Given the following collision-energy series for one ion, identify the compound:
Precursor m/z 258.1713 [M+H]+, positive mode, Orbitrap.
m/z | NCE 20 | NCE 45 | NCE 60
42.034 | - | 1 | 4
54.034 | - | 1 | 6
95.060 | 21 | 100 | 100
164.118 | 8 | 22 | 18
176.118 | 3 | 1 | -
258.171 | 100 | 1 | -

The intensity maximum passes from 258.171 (C14H20N5+) at low energy to 95.060 (C5H7N2+) at high energy.
Question: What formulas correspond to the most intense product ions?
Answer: 164.118 C9H14N3+, 95.060 C5H7N2+
Question: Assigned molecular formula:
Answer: C14H19N5
Question: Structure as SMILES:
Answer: Cc1nc2c(c(NCc3cnn(C)c3)n1)CCCC2
Question: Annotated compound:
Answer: 2-methyl-N-[(1-methyl-1H-pyrazol-4-yl)methyl]-5,6,7,8-tetrahydroquinazolin-4-amine
